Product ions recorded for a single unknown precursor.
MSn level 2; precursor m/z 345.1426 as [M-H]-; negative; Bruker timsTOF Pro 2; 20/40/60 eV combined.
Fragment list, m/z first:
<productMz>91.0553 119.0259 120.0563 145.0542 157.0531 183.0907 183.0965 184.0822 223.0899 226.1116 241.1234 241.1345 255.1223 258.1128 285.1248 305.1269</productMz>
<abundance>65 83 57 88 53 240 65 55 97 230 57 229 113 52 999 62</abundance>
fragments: 285.1248 C16H17N2O3-, 241.1345 C15H17N2O-, 226.1116 C14H14N2O-, 120.0563 C8H8O-, 91.0553 C7H7-
formula: C16H21F3N2O3
rdbe: 6
groups: amide, methoxy, tertiary amine, benzene ring, morpholine, trifluoromethyl
smiles: COc1c(C)cccc1CNC(=O)C1COCCN1CC(F)(F)F
name: N-[(2-methoxy-3-methylphenyl)methyl]-4-(2,2,2-trifluoroethyl)morpholine-3-carboxamide
